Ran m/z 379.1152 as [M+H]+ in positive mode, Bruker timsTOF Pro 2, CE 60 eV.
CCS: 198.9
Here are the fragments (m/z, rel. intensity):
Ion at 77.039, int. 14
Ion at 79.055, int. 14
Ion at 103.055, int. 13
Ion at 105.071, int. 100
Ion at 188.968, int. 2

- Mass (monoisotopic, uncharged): 378.1072
- Annotate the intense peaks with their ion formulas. 105.071 C8H9+; 103.055 C8H7+; 79.055 C6H7+; 77.039 C6H5+
- Which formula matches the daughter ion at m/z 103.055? C8H7+
- Which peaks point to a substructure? 77.039 = phenyl
- Which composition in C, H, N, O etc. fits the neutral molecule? C18H22N2O3S2
- Annotated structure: Cc1ccc(CN2CCC(NC(=O)c3cc(S(C)(=O)=O)cs3)C2)cc1
- Name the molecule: 4-methanesulfonyl-N-{1-[(4-methylphenyl)methyl]pyrrolidin-3-yl}thiophene-2-carboxamide
